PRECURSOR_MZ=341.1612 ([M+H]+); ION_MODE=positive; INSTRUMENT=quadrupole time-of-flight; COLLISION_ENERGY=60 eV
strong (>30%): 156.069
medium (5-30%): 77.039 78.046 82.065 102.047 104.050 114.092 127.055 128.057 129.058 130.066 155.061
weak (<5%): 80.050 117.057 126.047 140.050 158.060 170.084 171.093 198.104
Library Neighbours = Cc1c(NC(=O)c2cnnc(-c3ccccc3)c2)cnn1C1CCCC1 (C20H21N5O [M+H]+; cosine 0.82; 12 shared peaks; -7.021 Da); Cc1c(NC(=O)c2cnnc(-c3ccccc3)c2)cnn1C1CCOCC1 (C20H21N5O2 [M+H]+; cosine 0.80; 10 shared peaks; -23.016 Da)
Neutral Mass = 340.1535
Formula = C18H20N4O3
Fragments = 156.069 C10H8N2+, 155.061 C10H7N2+, 128.057 C5H8N2O2+, 114.092 C6H12NO+, 82.065 C5H8N+
Smiles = COCC1(C(N)=O)CCCN1C(=O)c1cnnc(-c2ccccc2)c1
